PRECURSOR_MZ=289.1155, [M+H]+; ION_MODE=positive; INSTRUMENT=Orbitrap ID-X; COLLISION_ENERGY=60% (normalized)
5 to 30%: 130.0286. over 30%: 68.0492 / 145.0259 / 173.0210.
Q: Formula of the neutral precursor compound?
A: C13H15F3N2O2
Q: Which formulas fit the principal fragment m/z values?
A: 173.0210 C8H4F3O+; 145.0259 C7H4F3+; 130.0286 C8H4NO+; 68.0492 C4H6N+
Q: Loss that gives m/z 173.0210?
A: C5H12N2O
Q: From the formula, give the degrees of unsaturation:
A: 6
Q: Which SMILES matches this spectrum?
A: COC1CNCC1NC(=O)c1ccccc1C(F)(F)F
